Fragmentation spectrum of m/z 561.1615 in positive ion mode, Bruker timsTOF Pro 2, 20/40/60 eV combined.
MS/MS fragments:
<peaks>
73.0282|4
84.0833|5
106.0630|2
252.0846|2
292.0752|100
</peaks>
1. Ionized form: [2M+Na]+
2. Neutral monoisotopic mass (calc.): 269.0863
3. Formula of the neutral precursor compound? C13H13F2NO3
4. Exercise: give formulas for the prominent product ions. 292.0752 C13H13F2NNaO3+, 73.0282 C3H5O2+
5. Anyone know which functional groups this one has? carboxylic acid; amide; benzene ring; piperidine; aryl fluoride
6. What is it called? 1-(3,5-difluorobenzoyl)piperidine-2-carboxylic acid
7. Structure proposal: O=C(O)C1CCCCN1C(=O)c1cc(F)cc(F)c1
